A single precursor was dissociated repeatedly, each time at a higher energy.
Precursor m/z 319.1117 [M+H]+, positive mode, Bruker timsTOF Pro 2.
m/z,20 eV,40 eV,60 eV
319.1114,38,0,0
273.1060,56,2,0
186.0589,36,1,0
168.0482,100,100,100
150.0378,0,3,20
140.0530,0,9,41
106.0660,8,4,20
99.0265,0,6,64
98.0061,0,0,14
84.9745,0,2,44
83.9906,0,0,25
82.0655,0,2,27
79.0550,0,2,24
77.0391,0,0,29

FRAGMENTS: 273.1060 C15H17N2OS+, 168.0482 C8H10NOS+, 150.0378 C8H8NS+, 140.0530 C7H10NS+, 106.0660 C7H8N+, 98.0061 C4H4NS+, 83.9906 C3H2NS+, 79.0550 C6H7+
FORMULA: C16H18N2O3S
SMILES: CC(C)Cc1nc(C(=O)Nc2cccc(CC(=O)O)c2)cs1
